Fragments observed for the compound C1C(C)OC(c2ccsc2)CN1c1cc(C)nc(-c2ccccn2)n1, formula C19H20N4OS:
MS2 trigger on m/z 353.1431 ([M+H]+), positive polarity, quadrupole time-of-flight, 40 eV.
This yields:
164.054 11
200.117 16
227.130 100
266.076 14
268.091 81
278.075 13
293.087 23
294.094 18
295.102 17
296.089 12
335.133 13
353.144 86
